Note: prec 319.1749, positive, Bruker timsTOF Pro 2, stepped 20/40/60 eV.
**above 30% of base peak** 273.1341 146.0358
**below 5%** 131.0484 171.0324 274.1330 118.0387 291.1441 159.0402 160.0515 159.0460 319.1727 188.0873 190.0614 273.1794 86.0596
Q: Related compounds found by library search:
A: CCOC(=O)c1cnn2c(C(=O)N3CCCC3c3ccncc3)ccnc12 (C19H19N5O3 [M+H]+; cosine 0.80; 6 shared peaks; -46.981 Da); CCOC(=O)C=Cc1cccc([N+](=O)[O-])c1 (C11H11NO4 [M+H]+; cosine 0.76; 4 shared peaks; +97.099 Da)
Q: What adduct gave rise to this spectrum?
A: [M+H]+
Q: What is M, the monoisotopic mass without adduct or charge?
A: 318.1692
Q: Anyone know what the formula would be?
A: C16H22N4O3
Q: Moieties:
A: ester; amide; pyrazole; pyrimidine
Q: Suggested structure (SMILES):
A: CCCN(CCC)C(=O)c1ccnc2c(C(=O)OCC)cnn12
